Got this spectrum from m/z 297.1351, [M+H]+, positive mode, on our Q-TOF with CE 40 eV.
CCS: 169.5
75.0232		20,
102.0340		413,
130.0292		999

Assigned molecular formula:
C16H16N4O2
Determine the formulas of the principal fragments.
130.0292 C8H4NO+, 102.0340 C7H4N+
What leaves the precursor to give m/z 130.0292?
C8H13N3O
Give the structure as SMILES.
N#Cc1ccc(C(=O)N2CCCCCC2c2ncon2)cc1
